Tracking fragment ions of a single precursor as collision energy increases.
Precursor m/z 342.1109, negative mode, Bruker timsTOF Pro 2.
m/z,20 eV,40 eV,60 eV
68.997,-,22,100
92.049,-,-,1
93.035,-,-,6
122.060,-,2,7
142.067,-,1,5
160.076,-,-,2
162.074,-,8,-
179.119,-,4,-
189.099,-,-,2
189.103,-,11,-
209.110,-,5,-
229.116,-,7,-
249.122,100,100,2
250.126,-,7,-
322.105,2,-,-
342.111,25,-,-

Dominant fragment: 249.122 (C11H16F3N2O-) at low energy, 68.997 (CF3-) at high energy.
1. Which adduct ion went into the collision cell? [M-H]-
2. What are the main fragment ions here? 249.122 C11H16F3N2O-; 68.997 CF3-
3. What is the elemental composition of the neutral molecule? C12H20F3N3O3S
4. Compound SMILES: O=C(NC(C1CC1)C(F)(F)F)C1CCN(S(=O)(=O)NC)CC1
5. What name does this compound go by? N-(1-cyclopropyl-2,2,2-trifluoroethyl)-1-(methylsulfamoyl)piperidine-4-carboxamide
